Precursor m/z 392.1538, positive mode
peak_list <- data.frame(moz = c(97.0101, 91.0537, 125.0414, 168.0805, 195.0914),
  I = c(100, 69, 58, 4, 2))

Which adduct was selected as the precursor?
[M+H]+
Possible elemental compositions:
C17H26FNO6S (+0.1 ppm), C21H21N5OS (-0.4 ppm), C12H27ClFN5O4S (+2.3 ppm), C18H19F2N5O3 (+2.4 ppm); 55 CHNOPSFCl formulas within 5 ppm
What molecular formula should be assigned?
C21H21N5OS
Label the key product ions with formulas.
125.0414 C7H9S+, 97.0101 C5H5S+, 91.0537 C7H7+
Neutral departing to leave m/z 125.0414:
C14H13N5O
Proposed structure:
CCC(NC(=O)c1nnn(Cc2ccccc2)c1-n1cccc1)c1cccs1
Instrument:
Orbitrap ID-X
Collision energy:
NCE 60%
